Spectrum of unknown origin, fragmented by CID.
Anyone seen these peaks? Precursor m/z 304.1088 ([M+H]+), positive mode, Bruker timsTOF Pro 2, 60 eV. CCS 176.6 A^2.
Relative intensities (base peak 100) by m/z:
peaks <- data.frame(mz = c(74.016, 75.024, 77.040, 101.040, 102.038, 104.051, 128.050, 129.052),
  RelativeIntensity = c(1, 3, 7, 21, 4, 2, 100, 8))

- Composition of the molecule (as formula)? C18H13N3O2
- SMILES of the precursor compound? O=C1Cc2cc(NC(=O)c3ccc4ccccc4n3)ccc2N1
- What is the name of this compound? N-(2-oxo-2,3-dihydro-1H-indol-5-yl)quinoline-2-carboxamide
